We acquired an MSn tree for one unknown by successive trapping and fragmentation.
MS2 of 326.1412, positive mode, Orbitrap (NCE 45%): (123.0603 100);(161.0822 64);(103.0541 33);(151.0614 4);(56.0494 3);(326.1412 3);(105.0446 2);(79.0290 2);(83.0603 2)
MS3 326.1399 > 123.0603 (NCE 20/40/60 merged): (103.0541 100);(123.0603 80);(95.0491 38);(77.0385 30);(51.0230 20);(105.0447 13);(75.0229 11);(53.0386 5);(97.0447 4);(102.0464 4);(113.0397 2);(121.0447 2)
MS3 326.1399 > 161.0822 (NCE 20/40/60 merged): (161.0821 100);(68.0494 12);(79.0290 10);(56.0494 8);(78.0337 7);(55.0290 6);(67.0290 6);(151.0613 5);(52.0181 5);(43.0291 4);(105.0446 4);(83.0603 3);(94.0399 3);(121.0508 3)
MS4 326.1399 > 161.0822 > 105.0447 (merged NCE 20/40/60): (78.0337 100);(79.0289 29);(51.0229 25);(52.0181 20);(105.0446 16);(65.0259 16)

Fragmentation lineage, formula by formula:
C17H17FN5O+ -(C9H9N5O)-> C8H8F+
C17H17FN5O+ -(C9H8FNO)-> C8H9N4+ -(C2H4N2)-> C6H5N2+
1. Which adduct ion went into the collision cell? [M+H]+
2. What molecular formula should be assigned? C17H16FN5O
3. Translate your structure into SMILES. O=C(NCCc1ccc(F)cc1)c1ccc2nnc(C3CC3)n2n1
